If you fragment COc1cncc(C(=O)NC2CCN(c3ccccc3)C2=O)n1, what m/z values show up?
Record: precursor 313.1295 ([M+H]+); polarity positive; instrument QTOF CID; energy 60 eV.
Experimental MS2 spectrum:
**BIG PEAKS (> 30 %)** 117.059 [C8H7N+], 109.041 [C5H5N2O+], 106.066 [C7H8N+], 104.050 [C7H6N+], 77.040 [C6H5+]
**MID-SIZE PEAKS (5–30 %)** 132.081 [C9H10N+], 132.045 [C8H6NO+], 130.066 [C9H8N+], 115.055 [C9H7+], 82.030 [C4H4NO+], 79.055 [C6H7+], 79.030 [C4H3N2+]
Ion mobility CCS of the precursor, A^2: 173.1
